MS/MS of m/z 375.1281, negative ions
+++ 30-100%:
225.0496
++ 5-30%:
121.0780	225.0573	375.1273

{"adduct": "[M-H]-", "candidate_formulas": "C21H20N4OS (-1.1 ppm), C10H22F2N6O5S (+3.5 ppm), C23H18F2N2O (-8.9 ppm); 114 CHNOPSFCl formulas within 10 ppm", "formula": "C21H20N4OS", "precursor_ion": "C21H19N4OS-", "smiles": "Cc1ccc(CNC(=O)c2cn(-c3ccccc3)nc2-c2cccs2)n1C", "instrument": "Bruker timsTOF Pro 2", "collision_energy": "20 eV", "ccs": "198.9"}
